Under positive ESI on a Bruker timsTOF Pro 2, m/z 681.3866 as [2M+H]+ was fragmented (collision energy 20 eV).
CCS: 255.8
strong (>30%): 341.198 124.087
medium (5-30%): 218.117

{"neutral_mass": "340.1899", "formula": "C19H24N4O2", "rdbe": "10", "groups": "amide, benzene ring, pyrazole", "smiles": "Cc1ccccc1C(=O)NC(C(=O)N1CCc2[nH]ncc2C1)C(C)C"}
